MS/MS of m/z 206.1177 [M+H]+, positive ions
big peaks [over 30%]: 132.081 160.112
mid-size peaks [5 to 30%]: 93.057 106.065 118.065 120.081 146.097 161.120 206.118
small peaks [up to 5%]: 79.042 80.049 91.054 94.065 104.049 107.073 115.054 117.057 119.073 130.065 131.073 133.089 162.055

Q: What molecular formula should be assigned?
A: C12H15NO2
Q: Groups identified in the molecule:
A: carboxylic acid; pyridine
Q: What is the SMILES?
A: O=C(O)C1(c2cccnc2)CCCCC1
Q: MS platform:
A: Orbitrap ID-X
Q: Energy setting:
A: NCE 60
